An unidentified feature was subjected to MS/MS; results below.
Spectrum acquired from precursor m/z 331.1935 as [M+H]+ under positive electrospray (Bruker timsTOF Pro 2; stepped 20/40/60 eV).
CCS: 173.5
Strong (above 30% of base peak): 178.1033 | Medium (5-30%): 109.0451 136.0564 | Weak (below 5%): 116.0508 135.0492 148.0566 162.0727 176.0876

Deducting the [M+H]+ adduct from the precursor gives 331.1935 - 1.0073 = 330.1862 Da.
Neutral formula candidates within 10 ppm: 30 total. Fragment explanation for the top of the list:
C15H24F2N4O2 -1.5 ppm, 95%
C18H23FN4O +1.9 ppm, 100%
C16H28FN2O2P -3.1 ppm, 95%
C11H20F2N10 +6.6 ppm, 100%
C15H27FN4OS -8.3 ppm, 95%
Fragments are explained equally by C18H23FN4O and C11H20F2N10; identified formula C18H23FN4O (+1.9 ppm, RDBE 9).
Subformula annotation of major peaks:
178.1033 C11H13FN+, loss of C7H11N3O
136.0564 C8H7FN+, loss of C10H17N3O
109.0451 C7H6F+, loss of C11H18N4O; fluorobenzyl
Explained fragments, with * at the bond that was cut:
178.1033 *Cc1c(F)cccc1N1CCCC1
109.0451 *Cc1c(*)cccc1F
This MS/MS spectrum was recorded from OC1CC(NCc2c(F)cccc2N2CCCC2)C1n1cccn1, which has the formula C18H23FN4O.
